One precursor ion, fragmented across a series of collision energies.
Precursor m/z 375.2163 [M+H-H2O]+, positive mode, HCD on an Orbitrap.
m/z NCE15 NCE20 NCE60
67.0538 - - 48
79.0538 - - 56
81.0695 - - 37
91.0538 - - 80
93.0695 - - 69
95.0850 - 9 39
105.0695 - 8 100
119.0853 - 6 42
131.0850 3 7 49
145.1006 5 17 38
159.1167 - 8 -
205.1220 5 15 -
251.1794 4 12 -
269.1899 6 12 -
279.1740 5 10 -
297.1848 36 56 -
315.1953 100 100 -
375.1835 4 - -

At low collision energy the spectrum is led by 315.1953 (C20H27O3+); at high energy, 105.0695 (C8H9+) takes over.
{"fragments": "315.1953 C20H27O3+; 297.1848 C20H25O2+; 269.1899 C19H25O+; 251.1794 C19H23+; 205.1220 C13H17O2+; 145.1006 C11H13+; 131.0850 C10H11+; 119.0853 C9H11+", "formula": "C22H32O6", "class": "Prenol lipids", "smiles": "CC(=O)OCC12CCC(C)C(C)(CCC3=CC(=O)OC3)C1CC(O)C=C2CO", "name": "Blinin", "reported_from": "Eschenbachia blinii"}
